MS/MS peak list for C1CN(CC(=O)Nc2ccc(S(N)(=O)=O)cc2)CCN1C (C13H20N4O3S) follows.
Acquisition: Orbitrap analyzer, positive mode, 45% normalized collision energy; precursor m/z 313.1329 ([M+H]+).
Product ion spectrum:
42.034 (3, C2H4N+), 58.065 (2, C3H8N+), 70.065 (100, C4H8N+), 98.083 (8, C5H10N2+), 113.107 (93, C6H13N2+), 313.133 (2, C13H21N4O3S+)
